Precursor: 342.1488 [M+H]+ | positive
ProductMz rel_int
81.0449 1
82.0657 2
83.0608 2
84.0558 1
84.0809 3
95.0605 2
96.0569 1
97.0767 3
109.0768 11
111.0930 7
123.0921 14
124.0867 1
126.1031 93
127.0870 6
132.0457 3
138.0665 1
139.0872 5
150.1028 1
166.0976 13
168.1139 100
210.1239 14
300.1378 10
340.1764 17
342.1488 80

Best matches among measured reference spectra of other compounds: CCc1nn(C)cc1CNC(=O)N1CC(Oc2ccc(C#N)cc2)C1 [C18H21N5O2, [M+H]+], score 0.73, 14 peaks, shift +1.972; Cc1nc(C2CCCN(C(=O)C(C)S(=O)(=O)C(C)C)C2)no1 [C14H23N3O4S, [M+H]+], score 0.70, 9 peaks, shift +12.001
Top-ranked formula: C15H23N3O4S
Major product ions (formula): 210.1239 C10H16N3O2+, 168.1139 C8H14N3O+, 166.0976 C8H12N3O+, 126.1031 C6H12N3+, 123.0921 C7H11N2+
Ring/double-bond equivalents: 6
Connectivity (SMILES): Cc1nc(C2CCCN(C(=O)CS(=O)(=O)C3CCCC3)C2)no1
Compound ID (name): 2-(cyclopentanesulfonyl)-1-[3-(5-methyl-1,2,4-oxadiazol-3-yl)piperidin-1-yl]ethan-1-one
Instrument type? Bruker timsTOF Pro 2
Energy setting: stepped 20/40/60 eV
CCS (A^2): 170.8
